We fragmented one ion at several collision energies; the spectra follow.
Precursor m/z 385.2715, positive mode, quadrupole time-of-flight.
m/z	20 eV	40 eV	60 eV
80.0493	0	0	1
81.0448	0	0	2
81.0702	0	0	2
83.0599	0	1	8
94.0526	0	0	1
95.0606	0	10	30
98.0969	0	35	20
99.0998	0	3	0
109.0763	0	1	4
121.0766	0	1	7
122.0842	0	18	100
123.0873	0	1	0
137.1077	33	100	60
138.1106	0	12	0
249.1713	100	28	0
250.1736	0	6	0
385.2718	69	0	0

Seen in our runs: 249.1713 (C13H21N4O+) tops the low-energy scan, 122.0842 (C7H10N2+) tops the high-energy scan.
Q: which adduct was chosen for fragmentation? [M+H]+. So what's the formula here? C21H32N6O. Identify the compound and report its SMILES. CC(=O)N(Cc1cncnc1)C1CCCN(Cc2c[nH]nc2C(C)(C)C)CC1. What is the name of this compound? N-{1-[(3-tert-butyl-1H-pyrazol-4-yl)methyl]azepan-4-yl}-N-[(pyrimidin-5-yl)methyl]acetamide.
